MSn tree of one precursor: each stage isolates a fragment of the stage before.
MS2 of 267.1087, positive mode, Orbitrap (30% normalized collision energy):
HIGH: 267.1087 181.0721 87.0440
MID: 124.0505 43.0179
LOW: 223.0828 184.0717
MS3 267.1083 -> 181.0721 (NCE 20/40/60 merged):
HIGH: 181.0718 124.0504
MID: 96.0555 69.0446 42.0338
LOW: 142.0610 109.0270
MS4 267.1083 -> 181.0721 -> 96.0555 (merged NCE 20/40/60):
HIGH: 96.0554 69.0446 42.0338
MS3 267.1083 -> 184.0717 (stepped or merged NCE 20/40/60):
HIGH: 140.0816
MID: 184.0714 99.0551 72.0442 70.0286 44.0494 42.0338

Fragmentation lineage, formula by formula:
C11H15N4O4+ -(C4H6O2)-> C7H9N4O2+
adduct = [M+H]+
formula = C11H14N4O4
name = Doxofylline
smiles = Cn1c(=O)c2c(ncn2CC2OCCO2)n(C)c1=O
